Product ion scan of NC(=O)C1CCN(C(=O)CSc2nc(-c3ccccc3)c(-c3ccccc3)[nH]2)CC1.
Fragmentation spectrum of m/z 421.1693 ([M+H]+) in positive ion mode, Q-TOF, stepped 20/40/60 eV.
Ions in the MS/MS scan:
strong (>30%): 193.0896 421.1704 [C23H25N4O2S+] 293.0751 [C17H13N2OS+]
medium (5-30%): 129.1029 [C6H13N2O+] 251.0645 [C15H11N2S+] 265.0803 [C16H13N2S+] 112.0764 [C6H10NO+]
weak (<5%): 221.1079 [C15H13N2+] 82.0661 [C5H8N+]
